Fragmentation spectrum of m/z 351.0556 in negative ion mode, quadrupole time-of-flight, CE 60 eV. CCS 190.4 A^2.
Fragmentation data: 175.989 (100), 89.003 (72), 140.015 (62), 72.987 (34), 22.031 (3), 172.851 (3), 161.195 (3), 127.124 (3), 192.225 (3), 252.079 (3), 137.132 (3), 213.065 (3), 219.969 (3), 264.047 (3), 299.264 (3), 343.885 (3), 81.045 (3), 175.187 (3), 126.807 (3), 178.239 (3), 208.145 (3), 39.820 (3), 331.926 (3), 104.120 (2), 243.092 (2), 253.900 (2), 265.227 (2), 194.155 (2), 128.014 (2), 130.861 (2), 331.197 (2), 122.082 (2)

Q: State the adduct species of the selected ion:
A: [M-H]-
Q: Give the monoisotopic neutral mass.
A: 352.0626
Q: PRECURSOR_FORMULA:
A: C16H13ClFN2O4-
Q: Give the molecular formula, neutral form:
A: C16H14ClFN2O4
Q: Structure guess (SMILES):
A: CC1(C(=O)O)CCN(C(=O)c2cc(-c3cccc(Cl)c3F)no2)C1
